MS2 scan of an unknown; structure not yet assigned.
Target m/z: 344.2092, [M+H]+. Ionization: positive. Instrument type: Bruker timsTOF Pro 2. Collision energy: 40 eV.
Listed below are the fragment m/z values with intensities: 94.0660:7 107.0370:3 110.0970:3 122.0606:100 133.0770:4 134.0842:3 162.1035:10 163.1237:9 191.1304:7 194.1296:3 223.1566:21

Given [M+H]+, one obtains M = 344.2092 - 1.0073 = 343.2019 Da.
formula_candidates=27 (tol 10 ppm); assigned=C18H25N5O2; error=+3.2 ppm; rdbe=9
Main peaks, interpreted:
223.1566 C11H19N4O+, loss of C7H7NO
191.1304 C10H15N4+, loss of C8H11NO2
163.1237 C10H15N2+, loss of C8H11N3O2
162.1035 C9H12N3+, loss of C9H14N2O2
133.0770 C8H9N2+, loss of C10H17N3O2
122.0606 C7H8NO+, loss of C11H18N4O
94.0660 C6H8N+, loss of C12H18N4O2
Structure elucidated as CCc1[nH]ccc1C(=O)N1CC(c2nc(COC)n[nH]2)C(C2CC2)C1; its formula is C18H25N5O2.
FYI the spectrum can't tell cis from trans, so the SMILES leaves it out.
